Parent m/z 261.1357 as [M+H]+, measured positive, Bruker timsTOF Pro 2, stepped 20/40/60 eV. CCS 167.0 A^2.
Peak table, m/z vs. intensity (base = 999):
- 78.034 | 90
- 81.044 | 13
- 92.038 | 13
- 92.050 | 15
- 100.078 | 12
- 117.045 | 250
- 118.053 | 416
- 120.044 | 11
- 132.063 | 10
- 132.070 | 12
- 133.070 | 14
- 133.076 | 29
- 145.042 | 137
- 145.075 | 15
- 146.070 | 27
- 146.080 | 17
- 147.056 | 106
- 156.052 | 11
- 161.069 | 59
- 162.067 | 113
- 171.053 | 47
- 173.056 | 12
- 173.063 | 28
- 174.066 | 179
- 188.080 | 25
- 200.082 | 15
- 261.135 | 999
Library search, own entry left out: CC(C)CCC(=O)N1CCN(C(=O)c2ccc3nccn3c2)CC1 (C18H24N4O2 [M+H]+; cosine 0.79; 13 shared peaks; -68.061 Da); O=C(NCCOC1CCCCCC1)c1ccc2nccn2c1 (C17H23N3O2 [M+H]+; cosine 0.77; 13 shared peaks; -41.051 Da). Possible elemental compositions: C12H21ClN2O2 (-2.8 ppm), C13H16N4O2 (+4.2 ppm), C7H18F2N4O4 (-4.6 ppm), C10H20ClF3N2 (+6.6 ppm), C8H17ClN8 (+7.5 ppm); 13 CHNOPSFCl formulas within 10 ppm. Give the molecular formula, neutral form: C13H16N4O2. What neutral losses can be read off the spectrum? C4H9NO (morpholine) to 174.066. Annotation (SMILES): O=C(NCC1CNCCO1)c1ccc2nccn2c1.
